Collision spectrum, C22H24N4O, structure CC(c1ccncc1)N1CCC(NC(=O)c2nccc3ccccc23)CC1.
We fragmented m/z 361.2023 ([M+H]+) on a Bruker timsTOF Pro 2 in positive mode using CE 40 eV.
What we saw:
106.0660:100[C7H8N+] 128.0501:39[C9H6N+] 225.1033:37[C14H13N2O+] 189.1394:32[C12H17N2+] 156.0451:18[C10H6NO+] 84.0821:15[C5H10N+] 80.0506:11[C5H6N+] 282.1610:8[C17H20N3O+] 110.0974:8[C7H12N+] 173.0715:8[C10H9N2O+] 155.0609:7[C10H7N2+] 94.0661:6[C6H8N+] 239.1184:6[C15H15N2O+] 197.1080:6[C13H13N2+] 346.1794:5[C21H22N4O+] 187.1236:4[C12H15N2+] 153.1033:4[C8H13N2O+] 185.0718:3[C11H9N2O+] 82.0661:3[C5H8N+] 130.0656:3[C9H8N+]
CCS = 188.5
